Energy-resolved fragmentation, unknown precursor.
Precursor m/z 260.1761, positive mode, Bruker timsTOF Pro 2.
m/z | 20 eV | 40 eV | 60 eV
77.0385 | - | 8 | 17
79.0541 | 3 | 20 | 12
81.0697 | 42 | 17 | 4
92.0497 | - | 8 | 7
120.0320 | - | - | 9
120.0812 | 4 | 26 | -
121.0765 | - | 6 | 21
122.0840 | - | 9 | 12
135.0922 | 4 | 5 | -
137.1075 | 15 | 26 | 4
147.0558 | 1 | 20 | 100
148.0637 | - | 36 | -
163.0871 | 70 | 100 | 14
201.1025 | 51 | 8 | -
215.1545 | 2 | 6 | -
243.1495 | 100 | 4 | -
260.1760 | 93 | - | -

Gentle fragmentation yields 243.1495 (C15H19N2O+) as the main ion, while stronger fragmentation makes 147.0558 (C8H7N2O+) the main ion.
Ion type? [M+H]+. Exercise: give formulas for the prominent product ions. 243.1495 C15H19N2O+, 201.1025 C12H13N2O+, 163.0871 C9H11N2O+, 148.0637 C8H8N2O+, 147.0558 C8H7N2O+, 137.1075 C8H13N2+, 122.0840 C7H10N2+, 121.0765 C7H9N2+. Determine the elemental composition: C15H21N3O. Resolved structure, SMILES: C(=O)(Nc1ccc(C(C)C)nc1)C1CC(N)C2CC12.
